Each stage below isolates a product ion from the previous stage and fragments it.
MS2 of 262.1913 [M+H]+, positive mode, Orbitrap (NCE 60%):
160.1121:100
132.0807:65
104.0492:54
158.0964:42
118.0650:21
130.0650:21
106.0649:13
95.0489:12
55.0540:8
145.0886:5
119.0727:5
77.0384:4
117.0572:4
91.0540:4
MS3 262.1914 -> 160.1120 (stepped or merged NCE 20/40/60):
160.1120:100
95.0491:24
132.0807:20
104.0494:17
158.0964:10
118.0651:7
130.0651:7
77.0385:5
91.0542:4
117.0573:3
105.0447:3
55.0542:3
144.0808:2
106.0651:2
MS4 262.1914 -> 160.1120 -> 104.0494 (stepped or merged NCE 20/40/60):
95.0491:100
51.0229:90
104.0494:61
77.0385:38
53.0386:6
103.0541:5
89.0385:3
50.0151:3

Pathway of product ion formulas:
C15H24N3O+ -(C4H10N2O)-> C11H14N+ -(C4H8)-> C7H6N+
1. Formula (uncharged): C15H23N3O
2. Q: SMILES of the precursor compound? CCNC(=O)N(C)C1CCCN(c2ccccc2)C1
